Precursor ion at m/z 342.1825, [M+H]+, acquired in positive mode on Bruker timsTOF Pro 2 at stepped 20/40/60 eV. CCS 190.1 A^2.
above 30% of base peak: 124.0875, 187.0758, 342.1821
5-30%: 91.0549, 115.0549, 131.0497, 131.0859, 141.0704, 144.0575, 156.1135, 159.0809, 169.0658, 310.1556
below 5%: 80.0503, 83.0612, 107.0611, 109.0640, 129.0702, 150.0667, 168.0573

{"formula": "C19H23N3O3", "groups": "amide; methoxy; benzene ring; pyrazole", "smiles": "COCCc1cc(NC(=O)C2CC23CCOc2ccccc23)n(C)n1"}
